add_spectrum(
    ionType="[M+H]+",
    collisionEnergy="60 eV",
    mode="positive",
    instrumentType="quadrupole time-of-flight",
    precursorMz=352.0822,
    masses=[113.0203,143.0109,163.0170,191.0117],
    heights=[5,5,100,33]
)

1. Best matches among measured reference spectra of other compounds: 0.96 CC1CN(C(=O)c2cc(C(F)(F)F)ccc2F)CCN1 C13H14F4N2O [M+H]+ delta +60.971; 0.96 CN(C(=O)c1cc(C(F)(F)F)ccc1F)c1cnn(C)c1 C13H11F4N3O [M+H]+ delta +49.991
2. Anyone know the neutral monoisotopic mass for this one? 351.0743
3. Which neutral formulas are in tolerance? C15H9F4N5O (+1.7 ppm), C9H19F2N3O5S2 (+4.3 ppm), C13H15F2NO8 (-4.7 ppm), C12H13F4N5OS (-7.9 ppm), C11H16Cl2FN7O (-8.0 ppm); 105 CHNOPSFCl formulas within 10 ppm
4. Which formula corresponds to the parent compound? C15H9F4N5O
5. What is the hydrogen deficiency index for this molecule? 12
6. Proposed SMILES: O=C(Nc1ccccc1-c1nn[nH]n1)c1cccc(C(F)(F)F)c1F
